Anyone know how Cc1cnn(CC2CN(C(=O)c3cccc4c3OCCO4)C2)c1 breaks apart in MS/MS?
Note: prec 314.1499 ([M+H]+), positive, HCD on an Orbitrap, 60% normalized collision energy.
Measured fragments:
(258.1234, 5) <C14H16N3O2+>
(176.0704, 4) <C10H10NO2+>
(163.0385, 100) <C9H7O3+>
(153.1018, 18)
(135.0913, 5) <C8H11N2+>
(135.0436, 3) <C8H7O2+>
(123.0912, 2) <C7H11N2+>
(121.0279, 3) <C7H5O2+>
(107.0487, 9) <C7H7O+>
(107.0123, 12) <C6H3O2+>
(95.0599, 11) <C5H7N2+>
(83.0600, 3) <C4H7N2+>
(79.0538, 4) <C6H7+>
